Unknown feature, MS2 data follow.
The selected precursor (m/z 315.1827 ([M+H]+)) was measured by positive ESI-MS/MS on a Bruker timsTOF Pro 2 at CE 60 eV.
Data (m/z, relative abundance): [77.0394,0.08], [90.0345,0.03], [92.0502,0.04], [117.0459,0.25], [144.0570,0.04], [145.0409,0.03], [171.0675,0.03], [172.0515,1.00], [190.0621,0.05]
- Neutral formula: C17H22N4O2
- Name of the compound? N-(oxan-4-yl)-1-phenyl-N-(propan-2-yl)-1H-1,2,4-triazole-3-carboxamide
- Report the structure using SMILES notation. CC(C)N(C(=O)c1ncn(-c2ccccc2)n1)C1CCOCC1
